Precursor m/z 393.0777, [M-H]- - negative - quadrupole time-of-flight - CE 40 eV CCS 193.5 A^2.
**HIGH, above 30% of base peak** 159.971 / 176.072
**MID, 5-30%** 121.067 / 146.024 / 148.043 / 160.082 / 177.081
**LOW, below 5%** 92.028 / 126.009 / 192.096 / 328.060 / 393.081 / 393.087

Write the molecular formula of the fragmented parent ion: C19H19Cl2N2O3-
Based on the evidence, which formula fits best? C19H20Cl2N2O3
Double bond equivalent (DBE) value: 10
Functional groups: amide, benzene ring, aryl chloride
Inferred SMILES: N(C(=O)CN(CC)C(=O)c1ccc(OCC)cc1)c1c(Cl)cccc1Cl
